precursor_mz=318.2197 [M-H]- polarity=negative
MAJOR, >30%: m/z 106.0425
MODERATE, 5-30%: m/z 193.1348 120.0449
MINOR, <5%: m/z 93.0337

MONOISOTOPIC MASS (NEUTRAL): 319.2260
Molecular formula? C18H29N3O2
Report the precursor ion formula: C18H28N3O2-
Major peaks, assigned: 193.1348 C11H17N2O-, 120.0449 C7H6NO-
Putative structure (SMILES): N(C)(C)CCN(Cc1cccc(O)c1)C(=O)NCC1CCCC1
Name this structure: 3-(cyclopentylmethyl)-1-[2-(dimethylamino)ethyl]-1-[(3-hydroxyphenyl)methyl]urea
Which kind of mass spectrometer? Bruker timsTOF Pro 2
CE: 60 eV
Collision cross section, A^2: 185.7
